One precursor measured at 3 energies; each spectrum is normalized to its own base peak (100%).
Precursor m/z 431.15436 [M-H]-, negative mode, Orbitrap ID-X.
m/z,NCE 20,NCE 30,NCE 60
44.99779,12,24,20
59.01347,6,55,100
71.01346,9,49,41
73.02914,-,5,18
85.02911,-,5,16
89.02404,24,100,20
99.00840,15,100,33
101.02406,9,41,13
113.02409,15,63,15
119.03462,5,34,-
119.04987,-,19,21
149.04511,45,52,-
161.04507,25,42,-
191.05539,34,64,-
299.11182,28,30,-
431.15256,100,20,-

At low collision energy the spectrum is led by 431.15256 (C19H27O11-); at high energy, 59.01347 (C2H3O2-) takes over.
Question: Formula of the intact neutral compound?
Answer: C19H28O11
Question: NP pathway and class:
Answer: Shikimates and Phenylpropanoids; Phenylethanoids (C6-C2)
Question: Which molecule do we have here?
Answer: Darendoside A
Question: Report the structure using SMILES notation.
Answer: OCC1OC(OCCc2ccc(O)cc2)C(OC2OCC(O)(CO)C2O)C(O)C1O
